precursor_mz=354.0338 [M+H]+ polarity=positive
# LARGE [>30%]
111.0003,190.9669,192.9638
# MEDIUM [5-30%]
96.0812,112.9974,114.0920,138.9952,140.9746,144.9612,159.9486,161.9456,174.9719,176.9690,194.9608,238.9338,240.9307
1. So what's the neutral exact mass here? 353.0255
2. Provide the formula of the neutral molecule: C13H17Cl2NO4S
3. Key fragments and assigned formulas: 238.9338 C7H5Cl2O3S+, 174.9719 C7H5Cl2O+, 114.0920 C6H12NO+, 111.0003 C6H4Cl+, 96.0812 C6H10N+
4. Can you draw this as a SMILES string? COc1ccc(S(=O)(=O)N2CC(C)C(CO)C2)c(Cl)c1Cl
5. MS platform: Bruker timsTOF Pro 2
6. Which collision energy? 40 eV
7. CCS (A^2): 170.0
